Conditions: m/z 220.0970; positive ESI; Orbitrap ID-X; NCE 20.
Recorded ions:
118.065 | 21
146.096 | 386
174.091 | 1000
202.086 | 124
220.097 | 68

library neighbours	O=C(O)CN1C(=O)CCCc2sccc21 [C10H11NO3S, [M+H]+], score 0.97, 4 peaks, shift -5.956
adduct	[M+H]+
candidate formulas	C12H13NO3 (+0.8 ppm), C10H15F2NS (+1.8 ppm), C9H14FNO4 (-4.4 ppm), C7H14ClN5O (+4.7 ppm)
formula	C12H13NO3
neutral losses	H2O (water) to 202.086, CH2O2 (formic acid (or H2O + CO)) to 174.091
groups	carboxylic acid; lactam; benzene ring
smiles	O=C(O)CN1C(=O)CCCc2ccccc21
